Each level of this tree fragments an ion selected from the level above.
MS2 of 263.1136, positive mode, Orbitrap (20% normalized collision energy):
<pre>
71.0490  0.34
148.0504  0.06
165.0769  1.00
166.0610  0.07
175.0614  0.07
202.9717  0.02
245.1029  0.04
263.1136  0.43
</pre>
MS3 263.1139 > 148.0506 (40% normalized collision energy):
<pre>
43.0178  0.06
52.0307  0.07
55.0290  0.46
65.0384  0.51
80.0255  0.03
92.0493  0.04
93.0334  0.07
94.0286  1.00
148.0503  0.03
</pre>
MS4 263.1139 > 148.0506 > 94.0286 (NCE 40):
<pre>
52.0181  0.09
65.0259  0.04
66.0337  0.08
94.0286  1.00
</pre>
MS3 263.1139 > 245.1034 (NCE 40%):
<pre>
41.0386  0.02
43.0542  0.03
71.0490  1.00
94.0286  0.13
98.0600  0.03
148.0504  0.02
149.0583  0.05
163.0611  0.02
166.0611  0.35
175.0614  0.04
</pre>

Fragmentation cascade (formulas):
C12H15N4O3+ -(C5H9NO2)-> C7H6N3O+ -(C2H2N2)-> C5H4NO+
C12H15N4O3+ -(H2O)-> C12H13N4O2+
{"adduct": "[M+H]+", "formula": "C12H14N4O3", "smiles": "o1cccc1-c1n[nH]c(CNC(=O)C2CCCO2)n1"}
